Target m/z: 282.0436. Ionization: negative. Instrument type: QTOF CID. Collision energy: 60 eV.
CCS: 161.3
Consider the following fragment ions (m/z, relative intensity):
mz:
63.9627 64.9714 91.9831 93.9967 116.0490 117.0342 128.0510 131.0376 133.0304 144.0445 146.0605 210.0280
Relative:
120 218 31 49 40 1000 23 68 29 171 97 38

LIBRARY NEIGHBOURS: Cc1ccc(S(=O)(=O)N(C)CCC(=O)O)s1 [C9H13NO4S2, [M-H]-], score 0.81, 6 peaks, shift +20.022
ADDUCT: [M-H]-
FORMULA: C12H13NO5S
FRAGMENTS: 117.0342 C8H5O-, 93.9967 CH4NO2S-, 91.9831 CH2NO2S-, 64.9714 HO2S-, 63.9627 O2S-
GROUPS: carboxylic acid; sulfonamide; benzene ring; furan
SMILES: CN(CCC(=O)O)S(=O)(=O)c1cccc2ccoc12
NAME: 3-(N-methyl-1-benzofuran-7-sulfonamido)propanoic acid
